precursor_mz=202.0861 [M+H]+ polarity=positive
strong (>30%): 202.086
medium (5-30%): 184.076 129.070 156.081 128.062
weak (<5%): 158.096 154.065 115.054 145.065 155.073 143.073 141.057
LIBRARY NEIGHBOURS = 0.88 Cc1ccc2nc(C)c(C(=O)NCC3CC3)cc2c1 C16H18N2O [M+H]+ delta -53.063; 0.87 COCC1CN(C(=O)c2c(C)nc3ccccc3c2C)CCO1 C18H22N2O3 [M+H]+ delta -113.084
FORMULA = C12H11NO2
FRAGMENTS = 184.076 C12H10NO+; 158.096 C11H12N+; 156.081 C11H10N+; 154.065 C11H8N+
NEUTRAL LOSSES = H2O (water) to 184.076, CO2 (carbon dioxide) to 158.096, CH2O2 (formic acid (or H2O + CO)) to 156.081
SMILES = Cc1nc2ccccc2c(C)c1C(=O)O
INSTRUMENT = Orbitrap ID-X
COLLISION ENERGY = stepped or merged NCE 20/45/60
